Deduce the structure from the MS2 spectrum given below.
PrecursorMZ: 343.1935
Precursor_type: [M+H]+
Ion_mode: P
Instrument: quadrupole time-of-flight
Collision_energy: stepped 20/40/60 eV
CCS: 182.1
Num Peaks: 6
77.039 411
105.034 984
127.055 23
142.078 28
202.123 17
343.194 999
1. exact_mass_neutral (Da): 342.1856
2. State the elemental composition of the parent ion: C19H24FN4O+
3. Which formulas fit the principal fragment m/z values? 105.034 C7H5O+, 77.039 C6H5+
4. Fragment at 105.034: C7H5O+
5. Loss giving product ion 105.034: C12H19FN4
6. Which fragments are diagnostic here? 105.034 = benzoyl; 77.039 = phenyl
7. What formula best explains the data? C19H23FN4O
8. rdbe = 10
9. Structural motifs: amide; benzene ring; piperidine; pyrimidine; aryl fluoride
10. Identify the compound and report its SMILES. CCc1ncnc(NCC2CCN(C(=O)c3ccccc3)CC2)c1F
11. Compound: N-[(1-benzoylpiperidin-4-yl)methyl]-6-ethyl-5-fluoropyrimidin-4-amine
